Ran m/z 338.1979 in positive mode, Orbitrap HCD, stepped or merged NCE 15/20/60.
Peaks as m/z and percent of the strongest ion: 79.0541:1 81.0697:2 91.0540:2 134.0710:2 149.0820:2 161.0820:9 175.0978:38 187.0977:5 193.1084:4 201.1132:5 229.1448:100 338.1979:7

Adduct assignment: [M+H]+. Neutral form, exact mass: 337.1903. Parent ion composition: C19H24N5O+. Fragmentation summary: 229.1448 C13H17N4+; 201.1132 C11H13N4+; 187.0977 C10H11N4+; 175.0978 C9H11N4+; 161.0820 C8H9N4+. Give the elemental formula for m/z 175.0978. C9H11N4+. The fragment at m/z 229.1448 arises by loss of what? C6H7NO. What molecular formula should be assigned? C19H23N5O. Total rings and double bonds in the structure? 11. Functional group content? aniline nitrogen, pyridine, piperidine, imidazole. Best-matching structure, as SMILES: c1(N2CCCC(COc3cccc(C)n3)C2)nc2cccnc2n1C.
